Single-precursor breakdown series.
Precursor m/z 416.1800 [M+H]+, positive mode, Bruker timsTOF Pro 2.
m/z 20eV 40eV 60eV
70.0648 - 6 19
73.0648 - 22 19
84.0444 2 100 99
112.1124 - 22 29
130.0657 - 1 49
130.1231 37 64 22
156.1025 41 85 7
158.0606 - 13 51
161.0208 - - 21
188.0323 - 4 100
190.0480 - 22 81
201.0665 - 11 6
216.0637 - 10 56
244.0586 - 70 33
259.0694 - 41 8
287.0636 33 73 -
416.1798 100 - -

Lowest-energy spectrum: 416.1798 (C19H25F3N3O4+) on top. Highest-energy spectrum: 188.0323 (C8H5F3NO+) on top.
Fragments	287.0636 C12H10F3N2O3+; 259.0694 C11H10F3N2O2+; 244.0586 C11H9F3NO2+; 216.0637 C10H9F3NO+; 190.0480 C8H7F3NO+; 188.0323 C8H5F3NO+; 161.0208 C7H4F3O+; 158.0606 C10H8NO+
Formula	C19H24F3N3O4
Smiles	CCC1CN(C(=O)NC2CCN(c3cccc(OC(F)(F)F)c3)C2=O)CC(C)O1
